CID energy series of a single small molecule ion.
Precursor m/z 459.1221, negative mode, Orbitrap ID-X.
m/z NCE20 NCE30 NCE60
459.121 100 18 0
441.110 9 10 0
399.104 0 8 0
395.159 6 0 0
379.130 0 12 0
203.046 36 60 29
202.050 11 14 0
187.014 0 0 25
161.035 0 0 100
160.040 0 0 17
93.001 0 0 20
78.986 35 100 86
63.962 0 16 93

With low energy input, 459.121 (C22H23N2O7S-) is the prominent product ion; with high energy input, 161.035 (C8H5N2O2-) is.
Ion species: [M-H]-
Which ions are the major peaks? 379.130 C21H19N2O5-; 203.046 C10H7N2O3-; 202.050 C11H8NO3-; 187.014 C9H3N2O3-; 161.035 C8H5N2O2-; 160.040 C9H6NO2-; 93.001 C2H5O2S-; 78.986 CH3O2S-
What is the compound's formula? C22H24N2O7S
Compound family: Organoheterocyclic compounds > Isoindoles and derivatives > Isoindolines
Inferred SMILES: CCOc1cc(C(CS(C)(=O)=O)N2C(=O)c3cccc(NC(C)=O)c3C2=O)ccc1OC
Record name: Apremilast
